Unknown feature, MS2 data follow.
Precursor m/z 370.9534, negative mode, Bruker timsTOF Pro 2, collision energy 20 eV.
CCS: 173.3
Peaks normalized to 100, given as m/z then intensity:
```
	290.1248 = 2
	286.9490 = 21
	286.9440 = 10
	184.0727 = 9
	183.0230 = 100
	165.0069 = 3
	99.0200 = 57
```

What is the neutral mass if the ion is [M-H]-? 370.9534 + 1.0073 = 371.9607 Da.
Allowing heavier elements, C13H13BrN2O2S2 fits at +1.3 ppm (RDBE 8).
Peak-by-peak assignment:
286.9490 C9H8BrN2O2S-, loss of C4H4S
183.0230 C7H7N2O2S-, loss of C6H5BrS
99.0200 C3H3N2O2-, loss of C10H9BrS2
This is N-[2-(5-bromothiophen-2-yl)ethyl]-2-[(thiophen-2-yl)formamido]acetamide (C13H13BrN2O2S2): O=C(CNC(=O)c1cccs1)NCCc1ccc(Br)s1
